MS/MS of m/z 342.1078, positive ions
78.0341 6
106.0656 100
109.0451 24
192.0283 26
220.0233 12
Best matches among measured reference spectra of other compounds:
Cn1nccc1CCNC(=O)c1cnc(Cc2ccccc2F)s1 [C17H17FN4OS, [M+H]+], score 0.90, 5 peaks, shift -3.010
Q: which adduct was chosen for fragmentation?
[M+H]+
What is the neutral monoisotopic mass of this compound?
341.0998
Best-fit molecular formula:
C18H16FN3OS
Substructure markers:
109.0451 = fluorobenzyl
What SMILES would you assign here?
n1cc(C(=O)NCCc2ccccn2)sc1Cc1ccc(F)cc1
Instrument:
Bruker timsTOF Pro 2
Collision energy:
40 eV
Collision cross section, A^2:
186.7
